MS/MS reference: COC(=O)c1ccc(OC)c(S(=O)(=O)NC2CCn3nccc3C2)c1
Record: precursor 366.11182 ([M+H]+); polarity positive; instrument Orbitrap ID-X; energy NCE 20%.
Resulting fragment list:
MAJOR (above 30% of base peak) at m/z 334.08582,366.11176.
MODERATE (5-30%) at m/z 121.07587.
MINOR (below 5%) at m/z 247.02692.
